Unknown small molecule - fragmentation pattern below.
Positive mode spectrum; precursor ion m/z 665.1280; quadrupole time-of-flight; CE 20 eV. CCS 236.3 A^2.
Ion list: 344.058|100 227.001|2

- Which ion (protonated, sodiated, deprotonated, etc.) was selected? [2M+Na]+
- State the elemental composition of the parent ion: C32H22N10NaO2S2+
- What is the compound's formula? C16H11N5OS
- Note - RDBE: 14
- Which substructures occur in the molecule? benzene ring, pyridine
- Common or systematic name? 2-(2-methylphenyl)-5-{pyrido[2,3-b]pyrazin-6-ylsulfanyl}-1,3,4-oxadiazole
- Write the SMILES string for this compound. Cc1ccccc1-c1nnc(Sc2ccc3nccnc3n2)o1
